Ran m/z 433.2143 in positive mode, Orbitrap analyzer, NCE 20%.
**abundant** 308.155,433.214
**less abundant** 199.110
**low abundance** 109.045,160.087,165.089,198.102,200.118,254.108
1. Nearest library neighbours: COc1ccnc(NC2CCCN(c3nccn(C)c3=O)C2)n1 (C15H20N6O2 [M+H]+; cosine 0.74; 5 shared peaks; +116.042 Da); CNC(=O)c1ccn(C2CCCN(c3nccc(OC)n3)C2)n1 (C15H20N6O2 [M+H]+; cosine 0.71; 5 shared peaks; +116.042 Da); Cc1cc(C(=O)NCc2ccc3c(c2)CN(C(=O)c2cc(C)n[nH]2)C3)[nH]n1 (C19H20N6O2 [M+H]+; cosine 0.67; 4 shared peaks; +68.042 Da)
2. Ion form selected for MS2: [M+H]+
3. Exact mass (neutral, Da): 432.2074
4. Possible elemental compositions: C24H25FN6O (-0.8 ppm), C26H29ClN4 (-2.4 ppm), C19H35ClF2O6 (-4.6 ppm); 66 CHNOPSFCl formulas within 5 ppm
5. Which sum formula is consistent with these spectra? C24H25FN6O
6. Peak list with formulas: 308.155 C19H19FN3+; 160.087 C9H10N3+
7. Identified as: Mizolastine
8. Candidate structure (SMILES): c1(N2CCC(N(C)c3nccc(=O)[nH]3)CC2)nc2ccccc2n1Cc1ccc(F)cc1
